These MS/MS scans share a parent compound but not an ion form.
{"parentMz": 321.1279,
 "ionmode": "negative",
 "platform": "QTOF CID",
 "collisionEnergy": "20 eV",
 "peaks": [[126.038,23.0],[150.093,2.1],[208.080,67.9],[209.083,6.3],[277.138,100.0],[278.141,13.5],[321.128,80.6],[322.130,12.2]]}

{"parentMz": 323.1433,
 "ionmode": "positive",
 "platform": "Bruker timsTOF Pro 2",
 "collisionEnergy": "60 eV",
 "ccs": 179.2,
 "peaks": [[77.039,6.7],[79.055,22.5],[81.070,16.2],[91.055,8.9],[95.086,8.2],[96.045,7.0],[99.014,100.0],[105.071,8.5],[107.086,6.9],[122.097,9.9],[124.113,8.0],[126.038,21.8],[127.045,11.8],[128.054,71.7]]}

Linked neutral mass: 322.1352 from 321.1279 as [M-H]-, 322.1360 from 323.1433 as [M+H]+
Give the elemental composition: C16H22N2O3S. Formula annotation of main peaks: from the [M+H]+ precursor, 128.054 C6H10NS+; 126.038 C6H8NS+; 99.014 C4H5NS+; 81.070 C6H9+; 79.055 C6H7+. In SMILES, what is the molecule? CCCc1ncc(C(=O)N2C(C(=O)O)CC3CCCCC32)s1.
